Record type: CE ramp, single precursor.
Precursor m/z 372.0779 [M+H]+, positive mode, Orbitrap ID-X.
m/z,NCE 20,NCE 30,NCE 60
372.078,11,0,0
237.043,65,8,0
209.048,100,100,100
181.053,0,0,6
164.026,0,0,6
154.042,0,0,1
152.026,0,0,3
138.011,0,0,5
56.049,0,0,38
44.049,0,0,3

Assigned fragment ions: 237.043 C11H10ClN2O2+; 209.048 C10H10ClN2O+; 56.049 C3H6N+. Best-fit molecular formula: C15H18ClN3O4S. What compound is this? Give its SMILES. C(=O)(CN1CCN(c2cccc(Cl)c2)C1=O)NC1CCS(=O)(=O)C1.
